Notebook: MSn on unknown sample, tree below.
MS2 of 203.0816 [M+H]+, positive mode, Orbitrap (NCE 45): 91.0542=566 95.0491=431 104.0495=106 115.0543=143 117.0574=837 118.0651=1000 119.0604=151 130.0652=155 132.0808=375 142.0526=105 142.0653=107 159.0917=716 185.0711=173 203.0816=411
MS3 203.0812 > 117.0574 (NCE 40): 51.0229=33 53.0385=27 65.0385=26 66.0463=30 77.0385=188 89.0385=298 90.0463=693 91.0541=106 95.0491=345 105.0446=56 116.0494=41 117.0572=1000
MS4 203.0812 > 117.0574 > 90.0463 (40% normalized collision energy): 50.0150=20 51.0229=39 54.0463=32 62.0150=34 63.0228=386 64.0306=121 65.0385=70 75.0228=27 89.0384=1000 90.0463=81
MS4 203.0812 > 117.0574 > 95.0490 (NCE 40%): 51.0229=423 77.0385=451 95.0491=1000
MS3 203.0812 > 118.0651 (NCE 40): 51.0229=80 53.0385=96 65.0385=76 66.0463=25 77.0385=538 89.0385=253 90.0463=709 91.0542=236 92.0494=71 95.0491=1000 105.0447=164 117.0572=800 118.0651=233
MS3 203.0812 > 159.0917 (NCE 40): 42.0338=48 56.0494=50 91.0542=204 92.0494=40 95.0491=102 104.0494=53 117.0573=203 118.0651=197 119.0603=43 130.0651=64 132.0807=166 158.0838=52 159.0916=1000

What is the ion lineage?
C11H11N2O2+ -(CO2)-> C10H11N2+
{"formula": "C11H10N2O2", "smiles": "Cc1c(C(=O)O)cnn1-c1ccccc1"}
